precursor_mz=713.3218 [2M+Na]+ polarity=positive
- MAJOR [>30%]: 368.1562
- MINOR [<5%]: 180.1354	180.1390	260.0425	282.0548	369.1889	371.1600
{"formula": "C16H22F3N3O2", "smiles": "CC(C)CC1(CO)CCCN1C(=O)Nc1ccc(C(F)(F)F)nc1", "instrument": "Bruker timsTOF Pro 2", "collision_energy": "40 eV", "ccs": "249.8"}
